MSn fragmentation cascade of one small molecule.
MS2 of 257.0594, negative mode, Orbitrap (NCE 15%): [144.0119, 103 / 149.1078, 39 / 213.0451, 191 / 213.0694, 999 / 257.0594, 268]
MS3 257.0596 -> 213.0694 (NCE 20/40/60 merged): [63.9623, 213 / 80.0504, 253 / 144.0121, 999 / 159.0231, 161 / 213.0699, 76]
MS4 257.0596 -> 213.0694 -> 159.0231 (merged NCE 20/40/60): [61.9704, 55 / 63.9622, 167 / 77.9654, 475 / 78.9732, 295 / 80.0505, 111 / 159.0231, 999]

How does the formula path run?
C10H13N2O4S- -(CO2)-> C9H13N2O2S- -(C4H6)-> C5H7N2O2S-
adduct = [M-H]-
formula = C10H14N2O4S
smiles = C(=O)(O)c1cc(S(=O)(=O)N2CCCC2)cn1C
